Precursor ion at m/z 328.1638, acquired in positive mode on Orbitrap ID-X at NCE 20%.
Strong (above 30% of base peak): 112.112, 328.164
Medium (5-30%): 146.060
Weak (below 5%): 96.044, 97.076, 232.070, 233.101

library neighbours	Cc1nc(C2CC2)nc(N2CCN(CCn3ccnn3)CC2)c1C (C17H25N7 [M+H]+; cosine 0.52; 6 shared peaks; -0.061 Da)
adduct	[M+H]+
neutral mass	327.1558
formula	C16H20F3N3O
precursor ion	C16H21F3N3O+
smiles	O=C(CN1CCCCCC1)NN=Cc1cccc(C(F)(F)F)c1
